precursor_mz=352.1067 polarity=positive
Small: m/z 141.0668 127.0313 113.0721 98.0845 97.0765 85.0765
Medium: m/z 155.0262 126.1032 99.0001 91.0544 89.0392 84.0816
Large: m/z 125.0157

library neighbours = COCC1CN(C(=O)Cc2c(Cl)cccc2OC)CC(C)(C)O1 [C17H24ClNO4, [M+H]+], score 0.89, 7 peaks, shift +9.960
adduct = [M+H]+
candidate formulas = C16H24Cl2FNS (+1.1 ppm), C16H18ClN3O4 (+2.4 ppm), C15H18N3O5P (+2.9 ppm), C11H15F6N3O3 (-6.7 ppm), C13H17F3N3O3P (+9.9 ppm); 97 CHNOPSFCl formulas within 10 ppm
formula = C16H18ClN3O4
diagnostic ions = 125.0157 = chlorobenzyl; 91.0544 = benzyl/tropylium; 84.0816 = tetrahydropyridinium (piperidine type)
smiles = COc1ccc(Cl)cc1CC(=O)N1CCCC(c2n[nH]c(=O)o2)C1
instrument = Bruker timsTOF Pro 2
collision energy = 60 eV
